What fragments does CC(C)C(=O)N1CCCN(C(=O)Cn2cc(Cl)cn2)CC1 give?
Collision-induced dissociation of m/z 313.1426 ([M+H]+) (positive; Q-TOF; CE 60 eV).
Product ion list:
strong (>30%): 115.006 [C4H4ClN2+]
medium (5-30%): 87.996 101.108 [C5H13N2+]
weak (<5%): 79.030 84.082 [C5H10N+] 98.085 [C5H10N2+] 143.001 [C5H4ClN2O+] 172.028 [C6H7ClN3O+]
Collision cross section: 164.8
